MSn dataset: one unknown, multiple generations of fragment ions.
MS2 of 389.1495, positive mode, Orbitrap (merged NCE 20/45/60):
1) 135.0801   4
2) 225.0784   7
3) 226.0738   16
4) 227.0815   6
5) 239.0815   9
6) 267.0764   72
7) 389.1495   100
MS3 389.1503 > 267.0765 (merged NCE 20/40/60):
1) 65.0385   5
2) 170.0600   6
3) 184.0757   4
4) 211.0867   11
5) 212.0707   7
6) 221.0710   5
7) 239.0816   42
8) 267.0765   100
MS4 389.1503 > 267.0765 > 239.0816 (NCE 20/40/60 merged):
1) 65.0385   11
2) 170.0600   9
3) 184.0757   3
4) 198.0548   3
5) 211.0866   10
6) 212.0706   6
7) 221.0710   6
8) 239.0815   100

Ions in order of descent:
C23H21N2O4+ -(C8H10O)-> C15H11N2O3+ -(CO)-> C14H11N2O2+
The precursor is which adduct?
[M+H]+
Best-fit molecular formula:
C23H20N2O4
Structure, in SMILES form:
CCc1ccc(OCC(=O)Nc2ccc(-c3nc4ccccc4o3)c(O)c2)cc1
